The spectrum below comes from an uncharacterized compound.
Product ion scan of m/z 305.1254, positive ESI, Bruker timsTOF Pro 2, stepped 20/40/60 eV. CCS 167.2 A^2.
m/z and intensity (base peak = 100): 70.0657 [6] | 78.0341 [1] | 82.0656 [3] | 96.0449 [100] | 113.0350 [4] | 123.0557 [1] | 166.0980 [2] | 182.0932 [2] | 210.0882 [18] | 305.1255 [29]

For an [M+H]+ ion, the uncharged species has mass 305.1254 - 1.0073 = 304.1181 Da.
41 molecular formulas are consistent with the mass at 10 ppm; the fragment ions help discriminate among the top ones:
C11H17FN4O5 -0.6 ppm, 100%
C12H21N2O5P -2.3 ppm, 100%
C13H21ClN2O4 -2.8 ppm, 100%
C14H16N4O4 +3.2 ppm, 100%
Rather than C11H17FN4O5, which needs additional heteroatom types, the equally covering C14H16N4O4 is selected (+3.2 ppm, RDBE 9).
Main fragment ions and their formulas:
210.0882 C9H12N3O3+, loss of C5H5NO
113.0350 C4H5N2O2+, loss of C10H12N2O2
96.0449 C5H6NO+, loss of C9H11N3O3
70.0657 C4H8N+, loss of C10H9N3O4; pyrrolinium (proline/pyrrolidine immonium)
Fragment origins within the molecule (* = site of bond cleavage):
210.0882 *C1CCN(C(=O)Cn2nc(C)oc2=O)C1
113.0350 *Cn1nc(C)oc1=O
96.0449 *Oc1ccncc1
70.0657 *C1CCN(*)C1
Compound: Cc1nn(CC(=O)N2CCC(Oc3ccncc3)C2)c(=O)o1; Formula: C14H16N4O4
